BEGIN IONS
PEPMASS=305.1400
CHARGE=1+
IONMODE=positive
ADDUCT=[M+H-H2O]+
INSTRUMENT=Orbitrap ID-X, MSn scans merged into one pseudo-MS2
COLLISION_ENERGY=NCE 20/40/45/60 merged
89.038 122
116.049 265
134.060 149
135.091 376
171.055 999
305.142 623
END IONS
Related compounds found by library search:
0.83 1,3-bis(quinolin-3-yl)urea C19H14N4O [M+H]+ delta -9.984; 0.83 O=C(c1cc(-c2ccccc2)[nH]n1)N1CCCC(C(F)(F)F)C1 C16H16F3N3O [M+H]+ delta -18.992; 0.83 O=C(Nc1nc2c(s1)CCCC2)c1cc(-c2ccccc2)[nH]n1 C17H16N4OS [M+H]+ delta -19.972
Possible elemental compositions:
C12H23ClF4N2O (-0.7 ppm), C18H18N4O2 (+1.0 ppm), C11H18N10S (-1.2 ppm); 19 CHNOPSFCl formulas within 5 ppm
Give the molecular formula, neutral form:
C18H18N4O2
What's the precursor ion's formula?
C18H17N4O+
What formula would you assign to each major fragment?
171.055 C10H7N2O+, 135.091 C8H11N2+, 134.060 C8H8NO+
double_bond_equivalents:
12
Elucidated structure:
O=C(Cn1cc(-c2ccccc2)ncc1=O)NCCn1cccc1
